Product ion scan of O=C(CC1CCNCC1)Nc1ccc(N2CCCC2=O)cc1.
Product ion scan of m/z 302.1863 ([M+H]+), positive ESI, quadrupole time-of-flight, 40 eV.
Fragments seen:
High (over 30%):
82.065 126.091 177.102
Mid (5 to 30%):
83.049 175.086
Low (up to 5%):
80.049 98.097 286.164
Ion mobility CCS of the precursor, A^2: 171.9
